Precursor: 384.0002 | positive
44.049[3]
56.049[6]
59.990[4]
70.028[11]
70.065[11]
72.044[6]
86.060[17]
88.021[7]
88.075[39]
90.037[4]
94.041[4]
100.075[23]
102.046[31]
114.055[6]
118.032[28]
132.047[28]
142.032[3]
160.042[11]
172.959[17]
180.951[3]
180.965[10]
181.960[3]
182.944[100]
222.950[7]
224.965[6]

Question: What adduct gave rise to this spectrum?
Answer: [M+H]+
Question: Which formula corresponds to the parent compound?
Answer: C14H14BrN3O3S
Question: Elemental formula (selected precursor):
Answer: C14H15BrN3O3S+
Question: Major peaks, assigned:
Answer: 132.047 C5H10NOS+; 118.032 C4H8NOS+; 100.075 C5H10NO+; 88.075 C4H10NO+; 86.060 C4H8NO+
Question: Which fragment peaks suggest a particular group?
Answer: 100.075 = methylene-morpholinium
Question: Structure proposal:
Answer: O=C(CSc1nnc(-c2cccc(Br)c2)o1)N1CCOCC1
Question: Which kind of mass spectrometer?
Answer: Orbitrap ID-X
Question: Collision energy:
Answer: 60% (normalized)
